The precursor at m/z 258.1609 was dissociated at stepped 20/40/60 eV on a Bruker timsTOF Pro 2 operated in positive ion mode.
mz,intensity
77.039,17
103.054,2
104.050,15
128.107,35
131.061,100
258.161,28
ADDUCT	[M+H]+
FORMULA	C15H19N3O
RDBE	8
SMILES	C1OCC2CCCN(Cc3n[nH]c4ccccc34)C12
